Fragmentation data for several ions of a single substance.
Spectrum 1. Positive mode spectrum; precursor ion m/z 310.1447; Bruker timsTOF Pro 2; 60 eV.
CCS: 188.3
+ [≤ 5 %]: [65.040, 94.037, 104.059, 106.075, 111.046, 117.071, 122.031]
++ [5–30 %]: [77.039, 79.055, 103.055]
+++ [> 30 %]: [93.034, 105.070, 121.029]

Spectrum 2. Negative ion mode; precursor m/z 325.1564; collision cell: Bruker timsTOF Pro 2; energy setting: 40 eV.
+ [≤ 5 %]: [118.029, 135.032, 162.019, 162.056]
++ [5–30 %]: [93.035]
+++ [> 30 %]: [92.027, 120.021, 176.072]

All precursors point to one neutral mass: 326.1640 from 310.1447 as [M+H-NH3]+, 326.1637 from 325.1564 as [M-H]-.
1. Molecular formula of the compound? C19H22N2O3
2. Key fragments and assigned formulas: from the [M+H-NH3]+ precursor, 121.029 C7H5O2+, 105.070 C8H9+, 93.034 C6H5O+, 79.055 C6H7+, 77.039 C6H5+
3. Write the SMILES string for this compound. CC(Oc1ccc(C(=O)NC(C)(C)C(N)=O)cc1)c1ccccc1
4. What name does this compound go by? 2-methyl-2-{[4-(1-phenylethoxy)phenyl]formamido}propanamide
